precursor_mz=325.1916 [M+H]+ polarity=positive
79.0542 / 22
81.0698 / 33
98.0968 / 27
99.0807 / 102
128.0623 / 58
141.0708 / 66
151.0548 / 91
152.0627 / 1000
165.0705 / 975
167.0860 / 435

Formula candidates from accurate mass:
C13H24N8S (-0.4 ppm), C20H24N2O2 (+1.7 ppm), C12H28N4O4S (+3.7 ppm), C19H29ClO2 (-4.0 ppm); 27 CHNOPSFCl formulas within 10 ppm
Which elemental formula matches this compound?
C20H24N2O2
Annotate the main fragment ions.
167.0860 C13H11+; 165.0705 C13H9+; 99.0807 C6H11O+; 81.0698 C6H9+
Structure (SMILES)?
CC(NC(=O)NC(c1ccccc1)c1ccccc1)C1CCCO1
Instrument:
Bruker timsTOF Pro 2
Collision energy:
60 eV
CCS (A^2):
178.4
